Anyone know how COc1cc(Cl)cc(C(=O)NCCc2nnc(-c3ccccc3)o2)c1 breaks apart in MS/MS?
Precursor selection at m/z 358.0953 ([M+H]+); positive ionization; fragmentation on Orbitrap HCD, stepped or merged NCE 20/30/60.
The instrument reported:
{"mass_to_charge": [95.0488, 104.0491, 105.0332, 118.0648, 119.0600, 125.9863, 129.0098, 130.0648, 145.0757, 159.0204, 169.0049, 173.0708, 186.0314, 358.0945], "height": [80, 101, 92, 34, 73, 50, 24, 65, 93, 113, 178, 999, 51, 41], "assignment": ["", "C7H6N+", "C7H5O+", "C8H8N+", "C7H7N2+", "", "C6H6ClO+", "C9H8N+", "C9H9N2+", "", "C8H6ClO2+", "C10H9N2O+", "C8H9ClNO2+", "C18H17ClN3O3+"]}
